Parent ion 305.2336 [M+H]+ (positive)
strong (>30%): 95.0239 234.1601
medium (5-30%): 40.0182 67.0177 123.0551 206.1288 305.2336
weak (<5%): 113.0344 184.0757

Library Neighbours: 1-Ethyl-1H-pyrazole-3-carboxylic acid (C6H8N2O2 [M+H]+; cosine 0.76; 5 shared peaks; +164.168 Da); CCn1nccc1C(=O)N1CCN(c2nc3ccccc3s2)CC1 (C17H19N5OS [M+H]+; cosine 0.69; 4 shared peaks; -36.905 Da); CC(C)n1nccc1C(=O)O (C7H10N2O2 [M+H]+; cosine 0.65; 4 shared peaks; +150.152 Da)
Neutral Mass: 304.2263
Formula: C17H28N4O
Neutral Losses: C4H9N (pyrrolidine) to 234.1601
Smiles: CCn1nccc1C(=O)N1CCCCC1CCN1CCCC1
Name: 1-(1-ETHYL-1H-PYRAZOLE-5-CARBONYL)-2-[2-(PYRROLIDIN-1-YL)ETHYL]PIPERIDINE
Instrument: Orbitrap ID-X, MSn scans merged into one pseudo-MS2
Collision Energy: stepped or merged NCE 20/30/40/60
